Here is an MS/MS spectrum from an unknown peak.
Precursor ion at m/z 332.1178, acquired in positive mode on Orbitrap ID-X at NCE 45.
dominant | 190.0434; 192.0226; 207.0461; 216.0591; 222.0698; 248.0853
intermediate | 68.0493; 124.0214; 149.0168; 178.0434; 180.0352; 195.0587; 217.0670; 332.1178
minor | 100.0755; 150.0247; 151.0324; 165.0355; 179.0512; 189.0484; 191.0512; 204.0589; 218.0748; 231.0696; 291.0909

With [M+H]+ as the ion type, we get M = 332.1178 - 1.0073 = 331.1105.
We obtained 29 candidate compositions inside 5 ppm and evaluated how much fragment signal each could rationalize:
C9H16F3N5O5 +0.5 ppm, 94%
C15H17N5O2S +0.7 ppm, 100%
C14H19ClFN3O3 +1.9 ppm, 98%
Fragment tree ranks C15H17N5O2S first (+0.7 ppm, RDBE 10).
Diagnostic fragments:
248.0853 C12H14N3OS+, loss of C3H4N2O
222.0698 C10H12N3OS+, loss of C5H6N2O
216.0591 C11H10N3S+, loss of C4H8N2O2
207.0461 C9H9N3OS+, loss of C6H9N2O
190.0434 C9H8N3S+, loss of C6H10N2O2
149.0168 C7H5N2S+, loss of C8H13N3O2
68.0493 C4H6N+, loss of C11H12N4O2S
Substructures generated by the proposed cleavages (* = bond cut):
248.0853 *C1CC(OC)CN1c1ncnc2sc(C)cc12
222.0698 *C(CN(*)c1ncnc2sc(C)cc12)OC
216.0591 *C1CC(*)N(c2ncnc3sc(C)cc23)C1
149.0168 *c1ncnc2sc(C)cc12
Candidate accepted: COC1CC(c2nnc(C)o2)N(c2ncnc3sc(C)cc23)C1, C15H17N5O2S.
